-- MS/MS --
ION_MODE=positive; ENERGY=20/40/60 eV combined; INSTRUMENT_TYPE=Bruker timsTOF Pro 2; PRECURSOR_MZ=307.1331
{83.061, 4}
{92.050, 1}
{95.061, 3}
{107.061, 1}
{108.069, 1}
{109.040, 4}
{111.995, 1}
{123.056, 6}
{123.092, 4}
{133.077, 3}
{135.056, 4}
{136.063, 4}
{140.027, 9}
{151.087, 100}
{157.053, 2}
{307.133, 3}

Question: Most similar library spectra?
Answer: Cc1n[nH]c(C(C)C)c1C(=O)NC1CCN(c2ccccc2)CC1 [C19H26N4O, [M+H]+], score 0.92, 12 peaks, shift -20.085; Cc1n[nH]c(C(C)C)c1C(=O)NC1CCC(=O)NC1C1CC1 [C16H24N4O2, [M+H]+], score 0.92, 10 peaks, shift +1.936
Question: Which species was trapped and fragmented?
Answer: [M+H]+
Question: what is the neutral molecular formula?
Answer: C15H19ClN4O
Question: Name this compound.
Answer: N-[(1S)-1-(5-chloropyridin-2-yl)ethyl]-3-methyl-5-(propan-2-yl)-1H-pyrazole-4-carboxamide
Question: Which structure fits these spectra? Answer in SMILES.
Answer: Cc1n[nH]c(C(C)C)c1C(=O)NC(C)c1ccc(Cl)cn1
